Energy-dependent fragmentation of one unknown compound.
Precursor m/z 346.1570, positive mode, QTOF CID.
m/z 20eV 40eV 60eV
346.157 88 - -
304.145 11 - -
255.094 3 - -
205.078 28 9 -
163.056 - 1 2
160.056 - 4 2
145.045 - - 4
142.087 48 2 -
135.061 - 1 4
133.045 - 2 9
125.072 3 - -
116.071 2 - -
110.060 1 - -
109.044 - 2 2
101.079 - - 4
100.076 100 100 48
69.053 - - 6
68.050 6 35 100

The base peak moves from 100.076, C5H10NO+, at the lowest energy to 68.050, C4H6N+, at the highest.
Question: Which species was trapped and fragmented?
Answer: [M+H]+
Question: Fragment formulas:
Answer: 304.145 C16H19FN3O2+; 205.078 C11H10FN2O+; 142.087 C7H12NO2+; 100.076 C5H10NO+; 68.050 C4H6N+
Question: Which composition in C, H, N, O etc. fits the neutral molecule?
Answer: C18H20FN3O3
Question: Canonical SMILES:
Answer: COC1CC(c2nnc(C3CC3c3ccc(F)cc3)o2)N(C(C)=O)C1
